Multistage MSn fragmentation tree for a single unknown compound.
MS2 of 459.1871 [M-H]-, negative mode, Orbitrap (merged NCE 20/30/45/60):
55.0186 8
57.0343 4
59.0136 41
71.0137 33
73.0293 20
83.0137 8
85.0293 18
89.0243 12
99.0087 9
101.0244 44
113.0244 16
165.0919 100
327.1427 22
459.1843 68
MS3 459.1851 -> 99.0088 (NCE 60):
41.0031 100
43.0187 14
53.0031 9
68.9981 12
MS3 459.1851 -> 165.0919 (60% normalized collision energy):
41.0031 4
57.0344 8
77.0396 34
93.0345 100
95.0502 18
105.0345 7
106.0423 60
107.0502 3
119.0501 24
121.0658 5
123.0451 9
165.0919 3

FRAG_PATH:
C21H31O11- -(C17H28O8)-> C4H3O3-
C21H31O11- -(C11H18O9)-> C10H13O2-
formula: C21H32O11
np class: Shikimates and Phenylpropanoids / Phenylethanoids (C6-C2)
smiles: CC(CCc1ccc(O)cc1)OC1OC(COC2OCC(O)(CO)C2O)C(O)C(O)C1O
